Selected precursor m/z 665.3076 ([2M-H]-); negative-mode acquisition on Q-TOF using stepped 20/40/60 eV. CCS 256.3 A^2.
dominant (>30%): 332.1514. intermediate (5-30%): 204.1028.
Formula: C18H23NO5
Smiles: O=C(O)CC1(NC(=O)c2ccc(C3CCOCC3)cc2)CCOC1
